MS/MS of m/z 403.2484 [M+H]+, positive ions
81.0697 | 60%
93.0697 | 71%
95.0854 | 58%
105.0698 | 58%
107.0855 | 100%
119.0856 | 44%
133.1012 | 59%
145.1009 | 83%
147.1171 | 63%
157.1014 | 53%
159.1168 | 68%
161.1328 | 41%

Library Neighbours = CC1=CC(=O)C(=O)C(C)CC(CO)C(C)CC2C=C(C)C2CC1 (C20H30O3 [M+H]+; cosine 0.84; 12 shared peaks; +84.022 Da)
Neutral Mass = 402.2406
Candidate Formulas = C24H34O5 (+1.2 ppm), C12H35ClN10OS (+1.7 ppm), C22H36F2O2S (+1.8 ppm), C22H39FOS2 (-3.8 ppm), C17H37ClF2N4S (+3.9 ppm); 29 CHNOPSFCl formulas within 5 ppm
Formula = C24H34O5
Precursor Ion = C24H35O5+
Fragments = 145.1009 C11H13+; 107.0855 C8H11+; 93.0697 C7H9+
Name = Gamabufotalin
Smiles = CC12CCC(O)CC1CCC1C2C(O)CC2(C)C(c3ccc(=O)oc3)CCC12O
Main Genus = Bufo
Instrument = Orbitrap ID-X
Collision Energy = NCE 45
